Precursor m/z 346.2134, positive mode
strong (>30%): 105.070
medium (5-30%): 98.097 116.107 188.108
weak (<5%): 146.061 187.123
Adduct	[M+H]+
Neutral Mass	345.2052
Formula	C19H27N3O3
Smiles	CC1CN(C(=O)NCc2ccccc2CN2CCCC2=O)CC(C)O1
Instrument	Bruker timsTOF Pro 2
Collision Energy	40 eV
Ccs	187.3
